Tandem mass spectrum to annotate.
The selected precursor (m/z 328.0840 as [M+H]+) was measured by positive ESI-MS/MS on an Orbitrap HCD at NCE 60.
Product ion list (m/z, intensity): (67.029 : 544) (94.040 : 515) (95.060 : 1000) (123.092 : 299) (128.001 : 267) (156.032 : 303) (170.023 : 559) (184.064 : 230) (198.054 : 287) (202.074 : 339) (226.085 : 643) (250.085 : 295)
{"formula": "C12H15Cl2N7", "smiles": "CCN(CC)c1cc(Cl)nc(Nc2cc(Cl)nc(N)n2)n1"}
